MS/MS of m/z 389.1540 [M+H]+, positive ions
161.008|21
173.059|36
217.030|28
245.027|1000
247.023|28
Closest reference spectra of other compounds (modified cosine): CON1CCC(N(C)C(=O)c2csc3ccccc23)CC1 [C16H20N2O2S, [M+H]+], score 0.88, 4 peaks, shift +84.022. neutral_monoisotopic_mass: 388.1457. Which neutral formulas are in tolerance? C20H24N2O4S (+2.7 ppm), C11H23F2N6O5P (+8.1 ppm), C17H26Cl2N4O2 (+8.9 ppm); 121 CHNOPSFCl formulas within 10 ppm. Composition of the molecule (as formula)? C20H24N2O4S. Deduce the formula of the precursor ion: C20H25N2O4S+. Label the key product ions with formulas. 245.027 C13H9O3S+. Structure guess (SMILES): CN(CC(=O)NC(C)(C)C)C(=O)c1ccc(-c2ccc3c(c2)OCCO3)s1. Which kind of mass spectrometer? Bruker timsTOF Pro 2. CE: 40 eV. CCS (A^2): 203.1.
